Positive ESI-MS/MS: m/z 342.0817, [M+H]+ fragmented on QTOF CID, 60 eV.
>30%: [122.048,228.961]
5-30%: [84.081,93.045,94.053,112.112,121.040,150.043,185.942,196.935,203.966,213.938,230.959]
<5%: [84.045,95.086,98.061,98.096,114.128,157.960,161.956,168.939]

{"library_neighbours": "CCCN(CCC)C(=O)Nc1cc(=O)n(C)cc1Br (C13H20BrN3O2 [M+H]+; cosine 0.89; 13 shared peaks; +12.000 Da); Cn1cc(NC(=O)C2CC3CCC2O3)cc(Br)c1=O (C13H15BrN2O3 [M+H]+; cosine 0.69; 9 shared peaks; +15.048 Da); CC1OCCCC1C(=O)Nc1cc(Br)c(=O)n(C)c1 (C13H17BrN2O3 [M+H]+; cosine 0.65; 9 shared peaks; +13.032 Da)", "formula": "C14H20BrN3O2", "fragments": "228.961 C7H6BrN2O2+; 150.043 C7H6N2O2+; 122.048 C6H6N2O+", "groups": "urea, pyridine, aryl bromide, long alkyl chain", "smiles": "Cn1cc(Br)c(NC(=O)N2CCCCCCC2)cc1=O"}
